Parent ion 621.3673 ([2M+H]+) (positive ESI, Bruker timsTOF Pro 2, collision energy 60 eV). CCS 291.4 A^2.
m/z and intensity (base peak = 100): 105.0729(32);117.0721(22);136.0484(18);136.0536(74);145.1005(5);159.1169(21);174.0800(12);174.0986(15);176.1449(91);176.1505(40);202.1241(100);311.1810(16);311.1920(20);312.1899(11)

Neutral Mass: 310.1794
Precursor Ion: C36H45N8O2+
Fragments: 202.1241 C13H16NO+; 176.1449 C12H18N+; 159.1169 C12H15+; 145.1005 C11H13+; 117.0721 C9H9+
Formula: C18H22N4O
Rdbe: 10
Groups: urea, benzene ring, piperidine
Name: 4-(2-methylphenyl)-N-(3-methylpyridazin-4-yl)piperidine-1-carboxamide
Smiles: Cc1ccccc1C1CCN(C(=O)Nc2ccnnc2C)CC1
